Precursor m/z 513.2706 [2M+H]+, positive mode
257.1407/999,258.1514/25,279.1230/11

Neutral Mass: 256.1324
Formula: C14H16N4O
Instrument: Bruker timsTOF Pro 2
Collision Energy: 20 eV
Ccs: 219.7
